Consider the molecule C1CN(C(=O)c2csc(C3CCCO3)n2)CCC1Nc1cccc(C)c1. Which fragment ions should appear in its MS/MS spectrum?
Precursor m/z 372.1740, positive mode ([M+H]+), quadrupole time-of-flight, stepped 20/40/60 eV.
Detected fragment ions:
strong, above 30% of base peak: 372.174 [C20H26N3O2S+], 289.101, 265.101 [C13H17N2O2S+], 182.028 [C8H8NO2S+]
medium, 5-30%: 211.055, 200.039 [C11H8N2S+], 84.081 [C5H10N+], 71.050 [C4H7O+]
weak, below 5%: 253.101
